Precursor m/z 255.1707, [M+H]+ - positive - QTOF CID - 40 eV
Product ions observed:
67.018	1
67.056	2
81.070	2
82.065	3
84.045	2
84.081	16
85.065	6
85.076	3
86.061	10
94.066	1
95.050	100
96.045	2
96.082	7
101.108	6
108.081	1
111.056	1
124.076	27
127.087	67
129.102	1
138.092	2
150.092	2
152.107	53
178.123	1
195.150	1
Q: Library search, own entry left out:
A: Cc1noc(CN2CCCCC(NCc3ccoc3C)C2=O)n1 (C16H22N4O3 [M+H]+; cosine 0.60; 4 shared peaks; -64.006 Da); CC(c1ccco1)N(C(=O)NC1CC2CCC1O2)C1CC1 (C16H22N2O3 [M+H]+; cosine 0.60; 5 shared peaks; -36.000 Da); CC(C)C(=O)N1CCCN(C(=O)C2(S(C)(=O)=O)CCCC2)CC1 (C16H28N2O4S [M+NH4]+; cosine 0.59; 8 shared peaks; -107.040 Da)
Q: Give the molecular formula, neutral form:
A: C13H22N2O3
Q: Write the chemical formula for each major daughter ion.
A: 152.107 C9H14NO+; 127.087 C6H11N2O+; 95.050 C6H7O+
Q: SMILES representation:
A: COC1(CC(=O)N2CCCNC(=O)C2C)CCC1
